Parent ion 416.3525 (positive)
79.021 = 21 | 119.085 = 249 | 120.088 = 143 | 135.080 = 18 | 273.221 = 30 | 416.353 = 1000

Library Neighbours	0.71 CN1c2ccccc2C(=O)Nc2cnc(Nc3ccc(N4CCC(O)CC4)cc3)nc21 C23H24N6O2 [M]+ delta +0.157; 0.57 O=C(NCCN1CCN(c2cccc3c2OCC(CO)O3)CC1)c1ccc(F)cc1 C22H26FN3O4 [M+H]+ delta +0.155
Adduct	[M+H]+
Candidate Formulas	C27H45NO2 (+0.5 ppm), C20H45N7S (-1.2 ppm), C22H46ClN5 (+2.5 ppm); 5 CHNOPSFCl formulas within 5 ppm
Formula	C27H45NO2
Rdbe	6
Smiles	CC1CCC2(NC1)OC1CC3C4CCC5CC(O)CCC5(C)C4CCC3(C)C1C2C
Name	Tomatidine
Instrument	Orbitrap ID-X
Collision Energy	20% (normalized)
